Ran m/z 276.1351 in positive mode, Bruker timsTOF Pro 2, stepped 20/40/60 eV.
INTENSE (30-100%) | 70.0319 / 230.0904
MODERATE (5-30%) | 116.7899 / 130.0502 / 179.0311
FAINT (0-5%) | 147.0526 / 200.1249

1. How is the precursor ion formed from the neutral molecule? [M+H]+
2. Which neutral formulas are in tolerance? C14H17N3O3 (+3.0 ppm), C13H22ClNO3 (-3.6 ppm), C8H18N7O2P (+6.8 ppm); 17 CHNOPSFCl formulas within 10 ppm
3. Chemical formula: C14H17N3O3
4. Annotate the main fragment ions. 230.0904 C12H12N3O2+
5. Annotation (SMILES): CCOC1(c2nc(-c3cccc(=O)[nH]3)no2)CCCC1
